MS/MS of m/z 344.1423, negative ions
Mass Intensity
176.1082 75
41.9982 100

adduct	[M-H]-
candidate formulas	C20H24ClNO2 (+0.1 ppm), C11H26ClFN5O2P (-0.3 ppm), C12H26Cl2FN5O (-0.8 ppm); 28 CHNOPSFCl formulas within 5 ppm
formula	C20H24ClNO2
diagnostic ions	41.9982 = cyanate
groups	amide; alcohol; benzene ring; aryl chloride
smiles	CC(C)(C)c1ccc(C(=O)NCCC(O)c2cccc(Cl)c2)cc1
instrument	Orbitrap ID-X
collision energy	60% (normalized)
